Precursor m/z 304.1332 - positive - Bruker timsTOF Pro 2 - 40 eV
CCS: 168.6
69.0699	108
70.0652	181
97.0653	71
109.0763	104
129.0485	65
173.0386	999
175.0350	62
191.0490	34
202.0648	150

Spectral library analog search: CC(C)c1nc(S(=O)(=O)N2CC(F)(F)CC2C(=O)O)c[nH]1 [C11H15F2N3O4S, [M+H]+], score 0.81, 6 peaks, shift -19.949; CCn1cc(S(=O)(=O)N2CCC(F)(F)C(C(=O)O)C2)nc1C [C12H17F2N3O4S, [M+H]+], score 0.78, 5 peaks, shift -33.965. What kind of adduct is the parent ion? [M+H]+. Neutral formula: C12H21N3O4S. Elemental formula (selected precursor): C12H22N3O4S+. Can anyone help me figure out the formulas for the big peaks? 202.0648 C7H12N3O2S+, 173.0386 C6H9N2O2S+, 129.0485 C5H9N2S+, 109.0763 C6H9N2+, 97.0653 C6H9O+, 70.0652 C4H8N+, 69.0699 C5H9+. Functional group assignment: carboxylic acid; sulfonamide; imidazole. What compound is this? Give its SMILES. CC(C)c1nc(S(=O)(=O)NCC(C(=O)O)C(C)C)c[nH]1.
